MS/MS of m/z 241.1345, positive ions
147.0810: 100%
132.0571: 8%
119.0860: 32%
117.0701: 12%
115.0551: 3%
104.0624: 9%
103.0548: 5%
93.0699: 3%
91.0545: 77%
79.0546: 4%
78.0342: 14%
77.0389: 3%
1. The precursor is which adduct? [M+H-H2O]+
2. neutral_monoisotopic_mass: 258.1368
3. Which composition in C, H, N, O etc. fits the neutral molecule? C15H18N2O2
4. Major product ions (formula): 147.0810 C10H11O+, 119.0860 C9H11+, 117.0701 C9H9+, 104.0624 C8H8+, 103.0548 C8H7+, 91.0545 C7H7+, 79.0546 C6H7+, 78.0342 C5H4N+
5. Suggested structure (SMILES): C(CCC(=O)Nc1c(C)noc1C)c1ccccc1
6. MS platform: Bruker timsTOF Pro 2
7. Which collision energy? 40 eV
8. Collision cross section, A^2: 159.2
